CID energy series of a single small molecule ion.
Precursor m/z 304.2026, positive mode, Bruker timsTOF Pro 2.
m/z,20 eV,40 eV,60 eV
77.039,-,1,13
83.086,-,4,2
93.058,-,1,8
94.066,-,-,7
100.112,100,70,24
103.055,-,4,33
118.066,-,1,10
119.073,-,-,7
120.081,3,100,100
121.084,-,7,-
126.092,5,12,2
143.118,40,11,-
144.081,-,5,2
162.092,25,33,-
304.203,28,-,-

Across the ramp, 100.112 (C6H14N+) is the base peak at the low end and 120.081 (C8H10N+) at the high end.
Note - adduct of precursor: [M+H]+
Which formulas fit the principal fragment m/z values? 162.092 C10H12NO+; 143.118 C7H15N2O+; 126.092 C7H12NO+; 120.081 C8H10N+; 103.055 C8H7+; 100.112 C6H14N+; 77.039 C6H5+
What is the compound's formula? C17H25N3O2
In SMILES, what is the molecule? C1CCCCN(C(=O)NC(C)c2cccc(NC(C)=O)c2)C1
